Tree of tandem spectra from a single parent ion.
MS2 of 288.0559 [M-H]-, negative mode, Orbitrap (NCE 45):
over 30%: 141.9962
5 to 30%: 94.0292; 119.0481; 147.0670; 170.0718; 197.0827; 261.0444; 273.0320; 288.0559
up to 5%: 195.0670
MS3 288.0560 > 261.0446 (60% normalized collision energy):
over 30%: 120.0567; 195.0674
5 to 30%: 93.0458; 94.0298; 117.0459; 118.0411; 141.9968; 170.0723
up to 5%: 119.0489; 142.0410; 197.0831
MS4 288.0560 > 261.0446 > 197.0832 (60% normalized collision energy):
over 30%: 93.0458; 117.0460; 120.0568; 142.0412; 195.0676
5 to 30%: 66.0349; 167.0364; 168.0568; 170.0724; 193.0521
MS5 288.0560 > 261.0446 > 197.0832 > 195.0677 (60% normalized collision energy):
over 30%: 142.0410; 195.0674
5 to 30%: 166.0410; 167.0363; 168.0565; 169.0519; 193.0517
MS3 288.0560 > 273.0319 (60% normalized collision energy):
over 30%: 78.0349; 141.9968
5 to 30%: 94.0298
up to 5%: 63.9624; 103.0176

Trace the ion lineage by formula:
C12H10N5O2S- -(CHN)-> C11H9N4O2S-
C12H10N5O2S- -(CH3)-> C11H7N5O2S-
{"formula": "C12H11N5O2S", "smiles": "n1cc(NS(=O)(=O)c2cccnc2)cn2ncc(C)c12"}
